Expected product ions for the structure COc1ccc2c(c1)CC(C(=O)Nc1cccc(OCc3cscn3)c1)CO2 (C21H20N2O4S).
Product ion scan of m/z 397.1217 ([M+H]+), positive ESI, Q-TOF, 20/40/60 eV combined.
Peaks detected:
70.9961   4
98.0069   45 (C4H4NS+)
103.0552   4 (C8H7+)
105.0709   6 (C8H9+)
122.0611   3 (C7H8NO+)
135.0814   12 (C9H11O+)
161.0611   7 (C10H9O2+)
162.0666   6 (C10H10O2+)
163.0762   25 (C10H11O2+)
207.0598   36 (C10H11N2OS+)
234.0591   3
260.0751   24 (C14H14NO2S+)
280.0979   3 (C17H14NO3+)
288.0696   17
379.1121   16 (C21H19N2O3S+)
397.1229   100 (C21H21N2O4S+)
CCS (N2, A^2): 190.7
